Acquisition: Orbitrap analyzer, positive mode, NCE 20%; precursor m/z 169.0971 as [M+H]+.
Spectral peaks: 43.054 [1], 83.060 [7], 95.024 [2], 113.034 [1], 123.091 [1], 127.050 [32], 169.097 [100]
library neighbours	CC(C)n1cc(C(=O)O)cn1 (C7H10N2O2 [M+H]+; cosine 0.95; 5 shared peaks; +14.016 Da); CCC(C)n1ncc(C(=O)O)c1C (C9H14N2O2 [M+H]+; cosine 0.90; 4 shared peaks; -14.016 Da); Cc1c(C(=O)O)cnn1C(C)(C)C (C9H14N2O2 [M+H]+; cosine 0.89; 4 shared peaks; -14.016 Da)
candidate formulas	C8H12N2O2 (-0.3 ppm)
formula	C8H12N2O2
neutral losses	C3H6 (propene) to 127.050
smiles	C(C)(C)c1cc(C(=O)O)n(C)n1
